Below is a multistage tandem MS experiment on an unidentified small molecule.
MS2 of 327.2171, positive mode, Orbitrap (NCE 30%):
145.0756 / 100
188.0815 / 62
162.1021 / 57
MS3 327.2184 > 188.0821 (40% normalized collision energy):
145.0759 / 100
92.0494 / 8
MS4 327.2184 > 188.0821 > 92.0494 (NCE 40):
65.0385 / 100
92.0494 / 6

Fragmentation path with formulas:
C19H27N4O+ -(C9H17N)-> C10H10N3O+
- What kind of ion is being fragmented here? [M+H]+
- Neutral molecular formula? C19H26N4O
- Structure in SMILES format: C12CCCC1CC(NC(=O)NC(C)c1nc3ccccc3[nH]1)CC2
